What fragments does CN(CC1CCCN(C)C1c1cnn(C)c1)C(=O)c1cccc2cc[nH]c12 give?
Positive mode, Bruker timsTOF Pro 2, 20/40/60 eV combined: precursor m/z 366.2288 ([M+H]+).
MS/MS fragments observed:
95.0613:255[C5H7N2+] 110.0970:108[C7H12N+] 116.0499:375[C8H6N+] 130.0656:428[C9H8N+] 135.0921:353[C8H11N2+] 144.0449:699[C9H6NO+] 192.1503:999[C11H18N3+] 366.2292:317[C21H28N5O+]
Ion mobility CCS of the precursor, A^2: 191.2
